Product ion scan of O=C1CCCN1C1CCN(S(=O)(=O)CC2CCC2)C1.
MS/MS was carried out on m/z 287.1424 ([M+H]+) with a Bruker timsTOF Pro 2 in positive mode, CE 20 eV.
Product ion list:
strong (>30%): 155.118 [C8H15N2O+] 183.059 [C8H11N2OS+] 287.142 [C13H23N2O3S+]
medium (5-30%): 201.070 [C8H13N2O2S+]
weak (<5%): 138.092 [C8H12NO+] 126.092 [C7H12NO+] 223.180 69.070 [C5H9+] 150.078
